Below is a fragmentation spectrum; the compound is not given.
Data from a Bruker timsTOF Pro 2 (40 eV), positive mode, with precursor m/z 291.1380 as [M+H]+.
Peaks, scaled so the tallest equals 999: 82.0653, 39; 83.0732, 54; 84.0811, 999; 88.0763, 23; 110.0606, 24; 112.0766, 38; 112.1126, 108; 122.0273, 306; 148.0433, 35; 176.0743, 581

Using [M+H]+, the arithmetic 291.1380 - 1.0073 gives 290.1307 Da for M.
Of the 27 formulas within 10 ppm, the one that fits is C12H22N2O4S (+2.4 ppm, RDBE 3).
The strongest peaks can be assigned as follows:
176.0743 C7H14NO2S+, loss of C5H9NO2
122.0273 C3H8NO2S+, loss of C9H15NO2
112.1126 C7H14N+, loss of C5H9NO4S
84.0811 C5H10N+, loss of C7H13NO4S; tetrahydropyridinium (piperidine type)
83.0732 C5H9N+, loss of C7H14NO4S
Product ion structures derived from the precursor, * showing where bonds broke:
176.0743 *C1CCCN(S(=O)(=O)CC)C1
84.0811 *C1CCCN(*)C1
83.0732 *C1CCCN(*)C1
Our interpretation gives 1-(ethanesulfonyl)-N-[(1r,3r)-3-hydroxycyclobutyl]piperidine-3-carboxamide (C12H22N2O4S): CCS(=O)(=O)N1CCCC(C(=O)NC2CC(O)C2)C1
